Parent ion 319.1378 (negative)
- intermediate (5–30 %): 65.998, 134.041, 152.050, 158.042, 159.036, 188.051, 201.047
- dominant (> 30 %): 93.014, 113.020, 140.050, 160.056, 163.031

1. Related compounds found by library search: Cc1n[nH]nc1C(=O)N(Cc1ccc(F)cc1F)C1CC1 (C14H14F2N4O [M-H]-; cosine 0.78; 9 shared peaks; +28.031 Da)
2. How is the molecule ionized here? [M-H]-
3. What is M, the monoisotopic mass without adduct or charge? 320.1449
4. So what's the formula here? C16H18F2N4O
5. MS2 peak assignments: 160.056 C10H7FN-; 134.041 C8H5FN-; 113.020 C6H3F2-; 93.014 C6H2F-
6. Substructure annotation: amide; benzene ring; aryl fluoride
7. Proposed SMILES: Cc1n[nH]nc1C(=O)N(Cc1cc(F)ccc1F)C1CCCC1
8. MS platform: Bruker timsTOF Pro 2
9. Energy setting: 60 eV
10. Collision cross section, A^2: 177.6
